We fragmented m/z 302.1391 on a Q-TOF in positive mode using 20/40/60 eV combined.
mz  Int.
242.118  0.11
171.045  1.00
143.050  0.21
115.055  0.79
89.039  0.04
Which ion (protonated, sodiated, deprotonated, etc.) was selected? [M+H]+
Which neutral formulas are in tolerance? C17H19NO4 (+1.4 ppm), C12H22F3NO2S (-1.7 ppm), C15H21F2NOS (+2.1 ppm), C11H24ClNO6 (+8.7 ppm), C15H18F3NO2 (+9.5 ppm); 32 CHNOPSFCl formulas within 10 ppm
Best-fit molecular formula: C17H19NO4
What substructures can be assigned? ester, amide, methoxy, benzene ring, furan
Structure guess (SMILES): COC(=O)C(NC(=O)c1cccc(-c2ccoc2)c1)C(C)C
